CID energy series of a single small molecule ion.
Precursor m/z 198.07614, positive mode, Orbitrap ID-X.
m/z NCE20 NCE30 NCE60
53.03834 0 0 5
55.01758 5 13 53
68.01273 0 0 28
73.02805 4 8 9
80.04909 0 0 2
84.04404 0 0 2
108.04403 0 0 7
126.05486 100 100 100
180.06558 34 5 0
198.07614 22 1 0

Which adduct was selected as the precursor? [M+H]+
Write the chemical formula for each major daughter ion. 180.06558 C9H10NO3+; 126.05486 C6H8NO2+; 55.01758 C3H3O+
What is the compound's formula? C9H11NO4
SMILES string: Cc1cc(O)cc(=O)n1CCC(=O)O
